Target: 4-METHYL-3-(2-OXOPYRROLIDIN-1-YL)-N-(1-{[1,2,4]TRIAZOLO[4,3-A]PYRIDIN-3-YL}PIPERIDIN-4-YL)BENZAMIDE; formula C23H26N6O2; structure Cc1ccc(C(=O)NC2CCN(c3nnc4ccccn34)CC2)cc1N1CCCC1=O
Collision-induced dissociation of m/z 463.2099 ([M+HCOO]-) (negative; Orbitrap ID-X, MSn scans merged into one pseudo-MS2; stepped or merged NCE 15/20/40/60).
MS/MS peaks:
-----
41.9983 : 27 = CNO-
44.9976 : 100
84.0455 : 18 = C4H6NO-
174.0923 : 19 = C11H12NO-
271.1450 : 23 = C16H19N2O2-
417.2044 : 79 = C23H25N6O2-
-----
